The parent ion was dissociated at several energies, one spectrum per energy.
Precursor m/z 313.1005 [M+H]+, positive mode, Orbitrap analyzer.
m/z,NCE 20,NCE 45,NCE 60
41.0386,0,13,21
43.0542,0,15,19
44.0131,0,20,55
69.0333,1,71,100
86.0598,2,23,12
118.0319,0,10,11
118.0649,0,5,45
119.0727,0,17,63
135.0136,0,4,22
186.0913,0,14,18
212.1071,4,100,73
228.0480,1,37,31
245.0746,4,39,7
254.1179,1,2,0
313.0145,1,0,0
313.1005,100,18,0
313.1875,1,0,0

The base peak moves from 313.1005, C17H17N2O2S+, at the lowest energy to 69.0333, C4H5O+, at the highest.
Question: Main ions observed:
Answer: 245.0746 C13H13N2OS+, 228.0480 C13H10NOS+, 212.1071 C14H14NO+, 186.0913 C12H12NO+, 135.0136 C7H5NS+, 119.0727 C8H9N+, 118.0649 C8H8N+, 86.0598 C4H8NO+
Question: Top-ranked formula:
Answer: C17H16N2O2S
Question: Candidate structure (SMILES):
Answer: CC1CC(=O)NC(=S)N1c1ccc(Oc2ccccc2)cc1
Question: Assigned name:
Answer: 6-methyl-1-(4-phenoxyphenyl)-2-thioxotetrahydro-4(1H)-pyrimidinone
